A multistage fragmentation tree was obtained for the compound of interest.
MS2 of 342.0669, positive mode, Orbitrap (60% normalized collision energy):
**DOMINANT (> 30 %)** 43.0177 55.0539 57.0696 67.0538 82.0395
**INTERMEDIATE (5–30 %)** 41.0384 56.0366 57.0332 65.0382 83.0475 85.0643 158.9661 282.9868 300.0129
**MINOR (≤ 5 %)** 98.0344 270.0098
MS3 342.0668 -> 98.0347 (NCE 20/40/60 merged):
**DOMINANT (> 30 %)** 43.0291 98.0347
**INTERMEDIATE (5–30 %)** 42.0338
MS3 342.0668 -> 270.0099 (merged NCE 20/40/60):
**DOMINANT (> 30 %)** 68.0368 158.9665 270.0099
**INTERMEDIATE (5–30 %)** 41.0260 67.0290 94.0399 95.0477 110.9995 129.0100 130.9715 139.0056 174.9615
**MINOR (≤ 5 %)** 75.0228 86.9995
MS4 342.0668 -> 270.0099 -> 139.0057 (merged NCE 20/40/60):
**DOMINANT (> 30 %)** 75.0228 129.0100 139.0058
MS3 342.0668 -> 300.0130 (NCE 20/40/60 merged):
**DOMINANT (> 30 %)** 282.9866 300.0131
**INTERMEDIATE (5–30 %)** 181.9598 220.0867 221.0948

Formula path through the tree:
C14H17ClN3O3S+ -(C4H8O)-> C10H9ClN3O2S+
{"adduct": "[M+H]+", "formula": "C14H16ClN3O3S", "smiles": "O=S(=O)(Nc1cnn(C2CCOCC2)c1)c1cccc(Cl)c1"}
